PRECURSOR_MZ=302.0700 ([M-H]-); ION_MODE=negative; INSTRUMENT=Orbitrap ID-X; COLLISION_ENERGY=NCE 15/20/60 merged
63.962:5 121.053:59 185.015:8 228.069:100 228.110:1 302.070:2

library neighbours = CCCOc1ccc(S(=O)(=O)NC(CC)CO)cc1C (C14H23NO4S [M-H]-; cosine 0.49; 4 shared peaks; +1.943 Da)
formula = C12H17NO6S
smiles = Cc1cc(S(=O)(=O)NOCC(=O)O)ccc1OC(C)C
